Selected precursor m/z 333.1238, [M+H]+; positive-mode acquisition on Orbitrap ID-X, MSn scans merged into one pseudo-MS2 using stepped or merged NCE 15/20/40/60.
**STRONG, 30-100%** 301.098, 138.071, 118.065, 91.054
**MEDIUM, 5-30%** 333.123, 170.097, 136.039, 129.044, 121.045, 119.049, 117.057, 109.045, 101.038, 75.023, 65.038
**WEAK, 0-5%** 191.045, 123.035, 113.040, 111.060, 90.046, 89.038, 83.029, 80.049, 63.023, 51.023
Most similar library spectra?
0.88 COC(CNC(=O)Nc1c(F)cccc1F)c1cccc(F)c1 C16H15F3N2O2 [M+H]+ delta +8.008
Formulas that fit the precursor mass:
C13H21F4O3P (+0.2 ppm), C17H17FN2O4 (-2.1 ppm), C15H17ClN6O (+3.9 ppm); 38 CHNOPSFCl formulas within 5 ppm
Best-fit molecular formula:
C17H17FN2O4
Formula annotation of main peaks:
301.098 C16H14FN2O3+; 170.097 C9H13FNO+; 138.071 C8H9FN+; 129.044 C8H5N2+; 121.045 C8H6F+; 118.065 C8H8N+; 91.054 C7H7+; 75.023 C6H3+
Suggested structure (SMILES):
O=C(NCC(OC)c1cccc(F)c1)Nc1ccc2c(c1)OCO2
